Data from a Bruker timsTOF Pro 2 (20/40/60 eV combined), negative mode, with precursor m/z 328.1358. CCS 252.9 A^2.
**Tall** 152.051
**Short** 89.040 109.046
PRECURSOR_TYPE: [M-H]-
Exact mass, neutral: 329.1427
Which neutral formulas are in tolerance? C19H20FNO3 (+1.1 ppm), C16H21F2NO4 (-2.4 ppm), C14H29ClFNS2 (+5.1 ppm), C11H25ClFN5OS (-6.6 ppm), C17H20ClN5 (+7.1 ppm); 45 CHNOPSFCl formulas within 10 ppm
Give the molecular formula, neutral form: C19H20FNO3
Identify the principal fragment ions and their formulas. 152.051 C8H7FNO-
Identify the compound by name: 2-{[(3-fluoro-2-methylphenyl)formamido]methyl}-2-phenylbutanoic acid
Structural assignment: CCC(CNC(=O)c1cccc(F)c1C)(C(=O)O)c1ccccc1
